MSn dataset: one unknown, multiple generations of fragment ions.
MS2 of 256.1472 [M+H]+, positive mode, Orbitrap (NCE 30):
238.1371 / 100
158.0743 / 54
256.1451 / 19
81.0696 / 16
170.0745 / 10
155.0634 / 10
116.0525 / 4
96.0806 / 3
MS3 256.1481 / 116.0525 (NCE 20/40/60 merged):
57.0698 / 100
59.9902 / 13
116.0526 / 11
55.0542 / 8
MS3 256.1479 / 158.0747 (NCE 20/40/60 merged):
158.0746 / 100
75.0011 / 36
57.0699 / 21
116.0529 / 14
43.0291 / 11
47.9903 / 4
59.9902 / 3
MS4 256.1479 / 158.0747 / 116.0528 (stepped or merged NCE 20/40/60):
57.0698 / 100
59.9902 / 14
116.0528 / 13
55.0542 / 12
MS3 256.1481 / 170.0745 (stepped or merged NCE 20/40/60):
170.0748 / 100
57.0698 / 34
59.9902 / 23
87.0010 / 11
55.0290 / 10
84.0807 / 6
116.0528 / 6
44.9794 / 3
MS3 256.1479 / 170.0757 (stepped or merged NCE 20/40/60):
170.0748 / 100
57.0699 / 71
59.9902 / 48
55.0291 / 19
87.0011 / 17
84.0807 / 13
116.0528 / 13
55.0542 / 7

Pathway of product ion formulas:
C12H22N3OS+, minus C6H10O gives C6H12N3S+, minus CH2N2 gives C5H10NS+
C12H22N3OS+, minus C5H10O gives C7H12N3S+
C12H22N3OS+, minus C5H10O gives C7H12N3S+
Question: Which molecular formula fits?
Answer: C12H21N3OS
Question: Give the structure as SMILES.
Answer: CC(C)(C)c1nsc(NCC2(O)CCCC2)n1
